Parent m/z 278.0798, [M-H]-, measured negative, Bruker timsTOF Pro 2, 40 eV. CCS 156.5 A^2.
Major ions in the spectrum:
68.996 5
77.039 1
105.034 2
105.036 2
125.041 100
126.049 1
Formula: C12H13F4NO2
Groups: amide, benzene ring, trifluoromethyl, aryl fluoride
Smiles: Cc1ccc(F)c(OC(C)C(=O)NCC(F)(F)F)c1
Name: 2-(2-fluoro-5-methylphenoxy)-N-(2,2,2-trifluoroethyl)propanamide
